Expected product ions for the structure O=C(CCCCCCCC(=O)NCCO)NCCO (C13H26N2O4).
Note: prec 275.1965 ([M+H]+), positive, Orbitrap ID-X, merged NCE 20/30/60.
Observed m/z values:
dominant, above 30% of base peak: 257.1858,196.1330,214.1438,44.0495,62.0599 | intermediate, 5-30%: 275.1966,55.0542,239.1754
